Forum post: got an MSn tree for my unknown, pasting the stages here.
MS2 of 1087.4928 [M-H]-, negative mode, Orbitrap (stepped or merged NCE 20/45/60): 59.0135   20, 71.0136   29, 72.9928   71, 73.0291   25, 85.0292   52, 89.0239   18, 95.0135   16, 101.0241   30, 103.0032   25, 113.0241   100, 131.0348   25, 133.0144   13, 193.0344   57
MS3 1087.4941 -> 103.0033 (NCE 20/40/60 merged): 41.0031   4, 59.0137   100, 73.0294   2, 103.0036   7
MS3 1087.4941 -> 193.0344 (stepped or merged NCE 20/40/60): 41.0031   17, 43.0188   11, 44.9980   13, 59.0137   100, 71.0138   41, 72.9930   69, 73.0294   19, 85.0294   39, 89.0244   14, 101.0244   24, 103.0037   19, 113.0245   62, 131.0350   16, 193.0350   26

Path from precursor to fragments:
C52H79O24- -(C49H76O20)-> C3H3O4-
C52H79O24- -(C46H70O17)-> C6H9O7-
1. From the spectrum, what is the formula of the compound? C52H80O24
2. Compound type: Terpene glycosides
3. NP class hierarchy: Terpenoids / Triterpenoids / Oleanane triterpenoids
4. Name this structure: 3-GluA-28-Xyl(1-4)Rha(1-2)Ara Medicagenic acid (NMR)
5. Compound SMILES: CC1OC(OC2C(OC(=O)C34CCC(C)(C)CC3C3=CCC5C6(C)CC(O)C(OC7OC(C(=O)O)C(O)C(O)C7O)C(C)(C(=O)O)C6CCC5(C)C3(C)CC4)OCC(O)C2O)C(O)C(O)C1OC1OCC(O)C(O)C1O
6. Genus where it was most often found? Medicago
